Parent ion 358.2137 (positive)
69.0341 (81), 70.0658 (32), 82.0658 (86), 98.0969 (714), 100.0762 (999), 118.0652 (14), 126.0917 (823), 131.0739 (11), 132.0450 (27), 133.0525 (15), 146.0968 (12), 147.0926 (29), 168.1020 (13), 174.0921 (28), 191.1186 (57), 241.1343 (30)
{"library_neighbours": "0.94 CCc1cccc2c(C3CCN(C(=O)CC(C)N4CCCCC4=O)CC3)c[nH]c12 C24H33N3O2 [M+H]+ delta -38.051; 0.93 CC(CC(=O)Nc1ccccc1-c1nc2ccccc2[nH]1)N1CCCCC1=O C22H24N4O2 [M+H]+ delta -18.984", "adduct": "[M+H]+", "formula": "C20H27N3O3", "groups": "amide; lactam; benzene ring", "smiles": "CC(CC(=O)Nc1cccc(N2CCCCC2=O)c1)N1CCCCC1=O", "instrument": "Bruker timsTOF Pro 2", "collision_energy": "60 eV"}
